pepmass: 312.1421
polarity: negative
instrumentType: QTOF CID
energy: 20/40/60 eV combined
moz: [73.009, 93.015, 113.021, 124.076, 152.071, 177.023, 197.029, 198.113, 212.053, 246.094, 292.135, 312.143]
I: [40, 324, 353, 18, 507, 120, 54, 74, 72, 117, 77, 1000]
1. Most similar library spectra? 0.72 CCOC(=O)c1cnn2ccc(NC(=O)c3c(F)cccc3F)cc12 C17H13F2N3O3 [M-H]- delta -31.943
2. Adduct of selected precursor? [M-H]-
3. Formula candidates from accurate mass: C11H27N3O3S2 (0.0 ppm), C16H21F2NO3 (+1.4 ppm), C13H26Cl2FN3 (+1.9 ppm), C12H20FN7S (+2.8 ppm), C16H24FNO2S (-5.8 ppm); 28 CHNOPSFCl formulas within 10 ppm
4. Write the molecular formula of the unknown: C16H21F2NO3
5. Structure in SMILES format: CCOC1CC(CO)(NC(=O)c2cc(F)ccc2F)C1(C)C
6. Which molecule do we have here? N-[3-ethoxy-1-(hydroxymethyl)-2,2-dimethylcyclobutyl]-2,5-difluorobenzamide
